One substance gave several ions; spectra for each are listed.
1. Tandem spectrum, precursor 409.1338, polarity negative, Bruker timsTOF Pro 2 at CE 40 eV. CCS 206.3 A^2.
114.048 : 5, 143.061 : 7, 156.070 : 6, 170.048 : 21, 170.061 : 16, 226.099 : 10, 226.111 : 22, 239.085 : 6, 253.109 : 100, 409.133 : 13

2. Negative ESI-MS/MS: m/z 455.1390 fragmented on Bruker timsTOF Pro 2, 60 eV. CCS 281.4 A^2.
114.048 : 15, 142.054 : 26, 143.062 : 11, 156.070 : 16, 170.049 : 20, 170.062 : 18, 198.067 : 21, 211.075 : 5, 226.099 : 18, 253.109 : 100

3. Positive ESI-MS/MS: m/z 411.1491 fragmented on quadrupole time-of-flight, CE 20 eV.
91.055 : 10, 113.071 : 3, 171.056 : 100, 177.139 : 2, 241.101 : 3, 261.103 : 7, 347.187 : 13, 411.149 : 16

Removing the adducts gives 410.1411 from 409.1338 as [M-H]-; 410.1408 from 455.1390 as [M+HCOO]-; 410.1418 from 411.1491 as [M+H]+.
formula: C21H22N4O3S
fragments: from the [M-H]- precursor, 253.109 C14H13N4O-, 239.085 C11H15N2O2S-, 226.111 C14H14N2O-, 226.099 C13H12N3O-, 143.061 C9H7N2-
smiles: O=C(c1c[nH]nc1-c1ccccc1)N1CCN(S(=O)(=O)Cc2ccccc2)CC1
